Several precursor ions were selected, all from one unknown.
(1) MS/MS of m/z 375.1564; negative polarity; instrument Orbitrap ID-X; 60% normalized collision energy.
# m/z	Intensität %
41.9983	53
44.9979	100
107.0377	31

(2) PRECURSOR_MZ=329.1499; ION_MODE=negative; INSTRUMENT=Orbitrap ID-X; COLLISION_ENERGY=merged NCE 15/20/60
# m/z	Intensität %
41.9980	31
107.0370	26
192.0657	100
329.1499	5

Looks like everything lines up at 330.1582 from 375.1564 as [M+HCOO]-; 330.1572 from 329.1499 as [M-H]- neutral.
Neutral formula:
C18H22N2O4
Fragmentation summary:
from the [M+HCOO]- precursor, 107.0377 C6H5NO-; 41.9983 CNO-
Annotated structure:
CCOc1ccc(NC(=O)NCC2(O)CCCc3occc32)cc1
